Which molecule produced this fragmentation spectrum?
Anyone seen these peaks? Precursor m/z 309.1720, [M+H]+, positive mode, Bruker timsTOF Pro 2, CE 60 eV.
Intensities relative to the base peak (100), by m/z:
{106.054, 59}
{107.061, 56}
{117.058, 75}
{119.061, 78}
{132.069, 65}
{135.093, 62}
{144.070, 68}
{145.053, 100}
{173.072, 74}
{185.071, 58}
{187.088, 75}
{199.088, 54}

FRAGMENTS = 187.088 C11H11N2O+; 173.072 C10H9N2O+; 144.070 C9H8N2+; 119.061 C7H7N2+; 117.058 C8H7N+
FORMULA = C18H20N4O
SMILES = COc1ccc2nccc(N3CCC(c4ncc[nH]4)CC3)c2c1
